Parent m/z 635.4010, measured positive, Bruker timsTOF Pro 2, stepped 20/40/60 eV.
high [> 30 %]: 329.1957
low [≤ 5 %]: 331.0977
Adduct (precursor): [2M+Na]+
Write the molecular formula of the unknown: C16H26N4O2
Assigned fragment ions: 329.1957 C16H26N4NaO2+
